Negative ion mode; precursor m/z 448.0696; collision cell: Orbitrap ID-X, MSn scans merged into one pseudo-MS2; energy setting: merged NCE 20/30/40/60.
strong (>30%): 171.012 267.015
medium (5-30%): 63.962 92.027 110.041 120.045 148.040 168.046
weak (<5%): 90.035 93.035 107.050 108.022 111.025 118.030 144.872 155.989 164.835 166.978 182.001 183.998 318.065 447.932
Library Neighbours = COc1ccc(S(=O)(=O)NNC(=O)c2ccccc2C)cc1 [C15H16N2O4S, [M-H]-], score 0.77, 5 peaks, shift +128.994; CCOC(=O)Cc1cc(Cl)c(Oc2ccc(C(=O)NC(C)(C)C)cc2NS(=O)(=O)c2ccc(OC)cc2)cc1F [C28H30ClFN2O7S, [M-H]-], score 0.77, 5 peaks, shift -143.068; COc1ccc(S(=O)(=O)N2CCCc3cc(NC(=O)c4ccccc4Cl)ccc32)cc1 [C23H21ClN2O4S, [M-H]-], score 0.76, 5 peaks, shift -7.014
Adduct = [M-H]-
Candidate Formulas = C14H22Cl2FN3O8 (+0.2 ppm), C21H20FNO5S2 (+0.4 ppm), C13H22ClFN3O9P (+0.6 ppm), C10H23ClF2N3O10P (-2.0 ppm), C16H27Cl2FNO4PS (+2.1 ppm); 163 CHNOPSFCl formulas within 5 ppm
Formula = C21H20FNO5S2
Smiles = COc1ccc(S(=O)(=O)C(CNC(=O)COc2ccccc2F)c2cccs2)cc1
